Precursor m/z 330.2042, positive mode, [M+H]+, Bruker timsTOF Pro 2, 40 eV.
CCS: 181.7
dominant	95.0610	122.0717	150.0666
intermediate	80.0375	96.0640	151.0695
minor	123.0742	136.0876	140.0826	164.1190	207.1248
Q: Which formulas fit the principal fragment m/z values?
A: 150.0666 C7H8N3O+; 122.0717 C6H8N3+; 95.0610 C5H7N2+
Q: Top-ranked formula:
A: C16H23N7O
Q: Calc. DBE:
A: 9
Q: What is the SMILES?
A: CCn1cnnc1C1CCCN(C(=O)c2cnc(N(C)C)cn2)C1
